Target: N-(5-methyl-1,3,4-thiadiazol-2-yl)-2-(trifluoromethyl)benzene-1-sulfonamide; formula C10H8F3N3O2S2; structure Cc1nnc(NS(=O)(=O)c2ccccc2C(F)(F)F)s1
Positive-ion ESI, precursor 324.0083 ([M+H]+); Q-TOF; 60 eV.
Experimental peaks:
m/e         Intensity %
71.992      3
75.006      6
95.030      36
99.002      18
113.022     2
121.031     2
125.018     4
145.027     100
146.047     4
184.007     3
